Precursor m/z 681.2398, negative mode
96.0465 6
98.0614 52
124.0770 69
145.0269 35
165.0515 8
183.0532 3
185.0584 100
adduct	[2M-H]-
formula	C17H18F3NO3
fragments	185.0584 C10H8F3-, 145.0269 C7H4F3-, 124.0770 C7H10NO-, 98.0614 C5H8NO-
smiles	C(F)(F)(F)c1ccccc1C1CCN(C(=O)C2(C(=O)O)CCC2)C1
name	1-{3-[2-(trifluoromethyl)phenyl]pyrrolidine-1-carbonyl}cyclobutane-1-carboxylic acid
instrument	Bruker timsTOF Pro 2
collision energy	60 eV
ccs	242.4
